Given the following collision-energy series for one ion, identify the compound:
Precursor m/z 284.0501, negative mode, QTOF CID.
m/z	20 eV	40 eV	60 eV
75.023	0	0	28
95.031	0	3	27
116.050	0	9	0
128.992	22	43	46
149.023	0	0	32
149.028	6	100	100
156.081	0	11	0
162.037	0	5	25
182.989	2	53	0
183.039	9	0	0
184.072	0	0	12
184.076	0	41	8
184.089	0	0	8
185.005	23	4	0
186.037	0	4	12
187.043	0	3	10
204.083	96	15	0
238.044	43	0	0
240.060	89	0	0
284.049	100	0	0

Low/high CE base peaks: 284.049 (C13H12ClFNO3-) / 149.028 (C8H4FNO-).
{"adduct": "[M-H]-", "fragments": "240.060 C12H12ClFNO-, 238.044 C12H10ClFNO-, 204.083 C12H11FNO-, 184.076 C12H10NO-, 182.989 C8H3ClFNO-, 162.037 C9H5FNO-, 149.028 C8H4FNO-, 128.992 C6H3ClF-", "formula": "C13H13ClFNO3", "name": "2-[1-(3-chloro-4-fluorophenyl)-N-(cyclopropylmethyl)formamido]acetic acid", "smiles": "O=C(O)CN(CC1CC1)C(=O)c1ccc(F)c(Cl)c1"}
